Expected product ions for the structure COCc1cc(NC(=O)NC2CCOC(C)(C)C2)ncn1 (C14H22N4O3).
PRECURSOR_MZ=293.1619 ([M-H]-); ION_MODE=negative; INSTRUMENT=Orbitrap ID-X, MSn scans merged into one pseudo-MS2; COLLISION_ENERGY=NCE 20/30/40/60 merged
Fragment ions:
+ <5%: 40.0191. ++ 5-30%: 41.0144 / 65.0144 / 68.0254 / 106.0412. +++ >30%: 107.0490 / 108.0567 / 138.0670.
